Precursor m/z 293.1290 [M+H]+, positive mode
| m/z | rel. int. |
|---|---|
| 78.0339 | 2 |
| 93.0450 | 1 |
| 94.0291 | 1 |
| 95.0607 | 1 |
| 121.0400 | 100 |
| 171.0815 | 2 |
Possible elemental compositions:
C18H16N2O2 (+1.9 ppm), C15H17FN2O3 (-2.0 ppm), C9H19F3N2O5 (-9.9 ppm); 31 CHNOPSFCl formulas within 10 ppm
Write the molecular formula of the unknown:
C18H16N2O2
Annotate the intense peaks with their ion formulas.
121.0400 C6H5N2O+
For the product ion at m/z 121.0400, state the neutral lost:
C12H12O
Report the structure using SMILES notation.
O=C(Cc1coc2cc3c(cc12)CCC3)Nc1cccnc1
Instrument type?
Bruker timsTOF Pro 2
CE:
40 eV
CCS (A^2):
177.0
